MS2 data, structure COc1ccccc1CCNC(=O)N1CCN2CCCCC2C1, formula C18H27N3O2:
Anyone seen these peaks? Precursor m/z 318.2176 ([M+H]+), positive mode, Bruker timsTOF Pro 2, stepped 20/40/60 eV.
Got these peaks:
mass/charge | int | Ion
141.1391 | 1000 | C8H17N2+
139.1234 | 115 | C8H15N2+
98.0966 | 88 | C6H12N+
Ion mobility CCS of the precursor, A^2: 170.9
